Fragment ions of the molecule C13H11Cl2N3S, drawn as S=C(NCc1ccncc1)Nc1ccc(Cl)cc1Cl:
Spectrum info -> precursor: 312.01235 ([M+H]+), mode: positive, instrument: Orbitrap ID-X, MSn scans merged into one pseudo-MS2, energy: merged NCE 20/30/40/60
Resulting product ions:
93.05714	100
151.03229	57
312.01206	27
92.04936	10
65.03847	8
67.04153	7
66.04629	5
118.05236	4
